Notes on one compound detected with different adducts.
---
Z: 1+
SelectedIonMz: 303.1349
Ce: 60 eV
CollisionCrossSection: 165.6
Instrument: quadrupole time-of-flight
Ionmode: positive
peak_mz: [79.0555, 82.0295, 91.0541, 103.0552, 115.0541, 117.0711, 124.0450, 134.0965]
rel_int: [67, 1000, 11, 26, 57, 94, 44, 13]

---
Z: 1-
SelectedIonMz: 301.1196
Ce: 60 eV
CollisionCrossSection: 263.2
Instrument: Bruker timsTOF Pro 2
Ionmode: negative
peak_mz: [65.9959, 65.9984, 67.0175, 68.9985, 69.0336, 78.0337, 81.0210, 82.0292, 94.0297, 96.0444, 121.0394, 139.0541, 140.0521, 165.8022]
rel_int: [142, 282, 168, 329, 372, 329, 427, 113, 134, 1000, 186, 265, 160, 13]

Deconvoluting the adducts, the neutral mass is 302.1276 from 303.1349 as [M+H]+, 302.1269 from 301.1196 as [M-H]-.
FORMULA: C16H18N2O4
FRAGMENTS: from the [M+H]+ precursor, 117.0711 C9H9+, 115.0541 C9H7+, 82.0295 C4H4NO+, 79.0555 C6H7+
NAME: 3-[(3,5-dimethyl-1,2-oxazol-4-yl)formamido]-2-methyl-2-phenylpropanoic acid
SMILES: Cc1noc(C)c1C(=O)NCC(C)(C(=O)O)c1ccccc1
